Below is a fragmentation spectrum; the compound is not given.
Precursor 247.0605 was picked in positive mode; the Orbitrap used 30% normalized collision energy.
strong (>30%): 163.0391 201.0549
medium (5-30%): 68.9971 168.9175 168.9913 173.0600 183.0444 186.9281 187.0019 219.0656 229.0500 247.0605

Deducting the [M+H]+ adduct from the precursor gives 247.0605 - 1.0073 = 246.0532 Da.
Accurate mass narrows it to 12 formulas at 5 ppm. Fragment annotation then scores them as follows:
C13H10O5 +1.6 ppm, 75%
C8H13F3O3S -2.1 ppm, 43%
C11H12F2O2S +2.5 ppm, 64%
Flag: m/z 183.0444 has no C11H12F2O2S-derived formula; C13H10O5 gives C12H7O2+.
Most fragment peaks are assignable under C13H10O5, so it is kept (+1.6 ppm, RDBE 9).
How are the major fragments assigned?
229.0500 C13H9O4+, loss of water (H2O)
219.0656 C12H11O4+, loss of carbon monoxide (CO)
201.0549 C12H9O3+, loss of CH2O2
183.0444 C12H7O2+, loss of CH4O3
Biosynthetic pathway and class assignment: Shikimates and Phenylpropanoids; Styrylpyrones
The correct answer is hispidin, C13H10O5, SMILES c1c(O)cc(=O)oc1C=Cc1ccc(O)c(O)c1.
